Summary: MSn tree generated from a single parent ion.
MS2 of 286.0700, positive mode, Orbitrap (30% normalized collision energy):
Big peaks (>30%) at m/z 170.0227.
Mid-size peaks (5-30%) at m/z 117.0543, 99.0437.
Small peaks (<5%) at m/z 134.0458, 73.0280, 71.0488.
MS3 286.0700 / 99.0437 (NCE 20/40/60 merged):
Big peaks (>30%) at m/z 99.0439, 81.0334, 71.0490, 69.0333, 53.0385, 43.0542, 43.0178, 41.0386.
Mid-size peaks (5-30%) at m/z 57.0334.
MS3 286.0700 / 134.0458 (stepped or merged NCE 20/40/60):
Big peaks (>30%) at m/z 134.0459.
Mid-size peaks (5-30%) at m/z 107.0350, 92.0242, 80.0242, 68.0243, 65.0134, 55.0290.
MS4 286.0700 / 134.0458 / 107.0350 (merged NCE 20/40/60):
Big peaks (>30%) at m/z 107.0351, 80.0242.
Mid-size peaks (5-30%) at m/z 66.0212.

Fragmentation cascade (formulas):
C10H13ClN5O3+, minus C5H6ClN5O gives C5H7O2+
C10H13ClN5O3+, minus C5H9ClO3 gives C5H4N5+, minus CHN gives C4H3N4+
1. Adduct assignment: [M+H]+
2. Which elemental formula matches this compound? C10H12ClN5O3
3. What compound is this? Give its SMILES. c1(Cl)nc(N)c2ncn(C3CC(O)C(CO)O3)c2n1
4. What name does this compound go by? Cladribine
